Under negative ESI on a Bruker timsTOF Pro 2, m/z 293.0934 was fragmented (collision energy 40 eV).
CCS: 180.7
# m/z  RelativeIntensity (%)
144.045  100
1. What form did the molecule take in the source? [M-H]-
2. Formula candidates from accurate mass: C17H14N2O3 (+0.8 ppm), C11H20Cl2N4O (-2.5 ppm), C12H23ClN2S2 (+5.3 ppm); 40 CHNOPSFCl formulas within 10 ppm
3. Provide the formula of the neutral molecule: C17H14N2O3
4. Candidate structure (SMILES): COc1ccc(NC(=O)c2c[nH]c(=O)c3ccccc23)cc1
